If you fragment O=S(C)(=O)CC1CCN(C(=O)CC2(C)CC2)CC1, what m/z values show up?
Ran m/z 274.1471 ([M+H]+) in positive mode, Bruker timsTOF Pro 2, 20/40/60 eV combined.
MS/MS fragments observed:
79.0547 <14%>  81.0011 <7%>  81.0705 <23%>  82.0658 <41%>  95.0496 <9%>  98.0973 <4%>  124.0766 <19%>  161.0640 <7%>  162.0596 <6%>  178.0908 <27%>  204.0694 <100%>  274.1474 <69%>
